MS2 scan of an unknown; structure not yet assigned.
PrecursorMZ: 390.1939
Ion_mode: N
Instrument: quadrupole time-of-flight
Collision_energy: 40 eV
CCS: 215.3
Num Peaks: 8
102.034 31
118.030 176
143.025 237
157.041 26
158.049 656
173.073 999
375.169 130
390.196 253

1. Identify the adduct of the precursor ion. [M-H]-
2. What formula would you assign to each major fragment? 375.169 C21H21N5O2-; 173.073 C10H9N2O-; 102.034 C7H4N-
3. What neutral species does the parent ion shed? CH3 (a methyl radical) to 375.169
4. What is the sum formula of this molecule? C22H25N5O2
5. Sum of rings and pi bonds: 13
6. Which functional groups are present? amide, methoxy, tertiary amine, benzene ring, pyridine, piperidine, pyrazole
7. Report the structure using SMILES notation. c1cc(OC)cc(-c2cc(C(=O)NC3CCN(Cc4ccncc4)CC3)[nH]n2)c1
